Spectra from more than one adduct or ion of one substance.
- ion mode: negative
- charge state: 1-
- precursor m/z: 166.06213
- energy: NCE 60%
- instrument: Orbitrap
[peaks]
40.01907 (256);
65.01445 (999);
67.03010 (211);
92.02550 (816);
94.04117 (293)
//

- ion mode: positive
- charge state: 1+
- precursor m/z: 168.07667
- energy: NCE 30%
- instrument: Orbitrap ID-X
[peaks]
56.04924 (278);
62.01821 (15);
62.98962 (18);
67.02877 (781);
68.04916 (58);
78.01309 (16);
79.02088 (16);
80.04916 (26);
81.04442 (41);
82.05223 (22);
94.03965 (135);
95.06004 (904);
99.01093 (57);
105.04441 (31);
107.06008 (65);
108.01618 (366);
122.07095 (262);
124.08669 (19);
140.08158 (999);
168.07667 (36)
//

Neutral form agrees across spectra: 167.0694 from 166.06213 as [M-H]-, 167.0694 from 168.07667 as [M+H]+.
Q: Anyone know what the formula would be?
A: C7H9N3O2
Q: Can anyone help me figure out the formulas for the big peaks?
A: from the [M+H]+ precursor, 140.08158 C6H10N3O+; 122.07095 C6H8N3+; 107.06008 C6H7N2+; 94.03965 C4H4N3+; 81.04442 C4H5N2+
Q: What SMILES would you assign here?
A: CCNc1cncc(C(=O)O)n1
